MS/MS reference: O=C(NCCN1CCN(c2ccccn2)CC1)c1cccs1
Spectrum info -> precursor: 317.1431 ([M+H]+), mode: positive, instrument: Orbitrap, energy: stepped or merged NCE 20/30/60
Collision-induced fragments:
154.032 100 "C7H8NOS+", 317.143 93 "C16H21N4OS+", 110.990 82 "C5H3OS+", 121.076 67 "C7H9N2+", 164.118 15 "C9H14N3+", 147.092 9 "C9H11N2+", 299.132 4 "C16H19N4S+", 96.044 4 "C5H6NO+"
